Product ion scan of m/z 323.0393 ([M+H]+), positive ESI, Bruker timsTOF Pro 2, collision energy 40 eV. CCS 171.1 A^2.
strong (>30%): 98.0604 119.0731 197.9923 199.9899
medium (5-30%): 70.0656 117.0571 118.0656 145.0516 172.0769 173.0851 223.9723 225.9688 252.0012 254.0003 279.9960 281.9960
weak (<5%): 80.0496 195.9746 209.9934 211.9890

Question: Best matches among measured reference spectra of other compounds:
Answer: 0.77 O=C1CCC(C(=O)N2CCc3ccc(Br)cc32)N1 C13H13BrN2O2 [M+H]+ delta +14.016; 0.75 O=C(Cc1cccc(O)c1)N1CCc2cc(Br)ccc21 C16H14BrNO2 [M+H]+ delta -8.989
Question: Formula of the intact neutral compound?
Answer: C14H15BrN2O2
Question: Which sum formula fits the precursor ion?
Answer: C14H16BrN2O2+
Question: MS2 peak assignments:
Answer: 252.0012 C11H11BrNO+; 197.9923 C8H9BrN+; 173.0851 C11H11NO+; 119.0731 C8H9N+; 98.0604 C5H8NO+
Question: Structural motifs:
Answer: amide, lactam, benzene ring, aryl bromide
Question: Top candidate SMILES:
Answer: O=C(C1CC(=O)N(C)C1)N1CCc2cc(Br)ccc21
